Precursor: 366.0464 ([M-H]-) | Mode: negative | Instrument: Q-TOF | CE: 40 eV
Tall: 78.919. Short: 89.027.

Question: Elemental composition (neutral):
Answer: C15H18BrN3O3
Question: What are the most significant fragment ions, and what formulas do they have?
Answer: 78.919 Br-
Question: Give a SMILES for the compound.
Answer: n1ccc(C(=O)NC2CCN(C3CCOCC3)C2=O)c(Br)c1
